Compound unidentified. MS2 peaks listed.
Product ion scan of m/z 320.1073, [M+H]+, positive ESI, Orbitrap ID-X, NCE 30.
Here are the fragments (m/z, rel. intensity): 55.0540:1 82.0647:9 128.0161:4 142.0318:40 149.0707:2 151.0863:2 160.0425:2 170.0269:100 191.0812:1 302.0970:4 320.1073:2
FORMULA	C15H17N3O3S
SMILES	Cc1oc(SCC(=O)Nc2ccc(NC(C)=O)cc2)nc1C
NAME	N-[4-(acetylamino)phenyl]-2-[(4,5-dimethyl-1,3-oxazol-2-yl)sulfanyl]acetamide
